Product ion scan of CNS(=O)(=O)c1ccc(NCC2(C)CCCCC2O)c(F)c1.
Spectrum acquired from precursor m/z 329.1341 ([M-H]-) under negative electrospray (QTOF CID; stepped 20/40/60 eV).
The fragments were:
109.0330:227,110.0410:248 (C6H5FN-),125.0300:74,126.0323:52,149.0721:87,151.0646:57,172.9950:140 (C6H4FNO2S-),203.0305:172,213.0349:358,216.1243:61,
309.1243:141 (C15H21N2O3S-),329.1344:1000 (C15H22FN2O3S-)
Collision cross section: 196.2
